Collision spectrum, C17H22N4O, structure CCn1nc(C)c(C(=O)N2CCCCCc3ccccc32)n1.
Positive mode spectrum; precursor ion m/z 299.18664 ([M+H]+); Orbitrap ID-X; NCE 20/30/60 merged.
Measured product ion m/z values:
- Tall (30-100%): 138.06613 299.18705 110.03460
- Medium (5-30%): 42.03372 69.00807
- Short (0-5%): 54.03363
